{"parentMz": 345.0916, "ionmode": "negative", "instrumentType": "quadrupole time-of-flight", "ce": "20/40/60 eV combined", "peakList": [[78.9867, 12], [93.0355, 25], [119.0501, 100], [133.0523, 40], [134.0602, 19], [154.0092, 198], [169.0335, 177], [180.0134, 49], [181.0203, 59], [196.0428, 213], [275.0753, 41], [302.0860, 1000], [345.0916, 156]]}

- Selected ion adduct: [M-H]-
- What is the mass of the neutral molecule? 346.0987
- Ion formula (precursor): C17H17N2O4S-
- Exercise: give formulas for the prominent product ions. 302.0860 C16H16NO3S-, 196.0428 C9H10NO2S-, 181.0203 C8H7NO2S-, 180.0134 C8H6NO2S-, 169.0335 C8H9O2S-, 154.0092 C7H6O2S-, 119.0501 C8H7O-
- Which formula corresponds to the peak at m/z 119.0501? C8H7O-
- What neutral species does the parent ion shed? CHNO (isocyanic acid) to 302.0860
- What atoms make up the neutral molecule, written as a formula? C17H18N2O4S
- Note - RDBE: 10
- Detected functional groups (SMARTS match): urea, benzene ring
- Canonical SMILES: CS(=O)(=O)c1ccc(CNC(=O)NC2COc3ccccc32)cc1
- Chemical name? 3-(2,3-dihydro-1-benzofuran-3-yl)-1-[(4-methanesulfonylphenyl)methyl]urea
